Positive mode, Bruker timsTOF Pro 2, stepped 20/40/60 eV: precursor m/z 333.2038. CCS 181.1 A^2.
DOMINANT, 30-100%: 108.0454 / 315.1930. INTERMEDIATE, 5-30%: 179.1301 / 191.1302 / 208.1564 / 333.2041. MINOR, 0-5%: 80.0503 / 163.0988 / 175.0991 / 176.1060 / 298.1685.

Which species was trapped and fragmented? [M+H]+. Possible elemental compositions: C16H24N6O2 (+1.4 ppm), C11H25ClN10 (+3.9 ppm), C15H29ClN4O2 (-4.2 ppm), C24H25F (+7.5 ppm); 26 CHNOPSFCl formulas within 10 ppm. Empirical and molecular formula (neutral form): C16H24N6O2. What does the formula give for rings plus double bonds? 8. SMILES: CN(C)c1nnc(C2CC(O)C(CNC(=O)c3ccn(C)c3)C2)[nH]1.
